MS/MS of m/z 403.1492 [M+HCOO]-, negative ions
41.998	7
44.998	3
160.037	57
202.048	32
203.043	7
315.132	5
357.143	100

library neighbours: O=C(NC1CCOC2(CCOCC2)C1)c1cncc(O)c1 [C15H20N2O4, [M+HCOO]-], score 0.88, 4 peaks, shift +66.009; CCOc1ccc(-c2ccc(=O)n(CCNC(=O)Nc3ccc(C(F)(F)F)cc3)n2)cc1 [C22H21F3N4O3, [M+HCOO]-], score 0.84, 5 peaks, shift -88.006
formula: C17H21F3N2O3
neutral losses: CH2O2 (formic acid from the adduct) to 357.143
rdbe: 7
smiles: c1(C(F)(F)F)cc(NC(C)=O)cc(C(=O)NC2CCC(CO)CC2)c1
instrument: Orbitrap ID-X
collision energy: NCE 15/20/60 merged
